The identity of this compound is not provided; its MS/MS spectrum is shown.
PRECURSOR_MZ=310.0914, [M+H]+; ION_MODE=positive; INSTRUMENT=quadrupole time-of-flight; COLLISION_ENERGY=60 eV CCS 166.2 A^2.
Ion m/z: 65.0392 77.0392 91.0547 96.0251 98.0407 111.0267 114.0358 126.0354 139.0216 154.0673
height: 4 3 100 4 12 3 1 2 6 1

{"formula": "C15H16FNO3S", "groups": "benzene ring; pyridine; aryl fluoride", "smiles": "Cc1ccc(S(=O)(=O)CCCn2cc(F)ccc2=O)cc1", "name": "5-fluoro-1-[3-(4-methylbenzenesulfonyl)propyl]-1,2-dihydropyridin-2-one"}
